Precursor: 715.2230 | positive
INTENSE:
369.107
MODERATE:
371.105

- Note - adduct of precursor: [2M+Na]+
- Which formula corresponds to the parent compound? C15H20F2N2O3S
- Note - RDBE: 6
- Which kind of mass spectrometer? Bruker timsTOF Pro 2
- Which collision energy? 40 eV
- CCS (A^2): 248.0
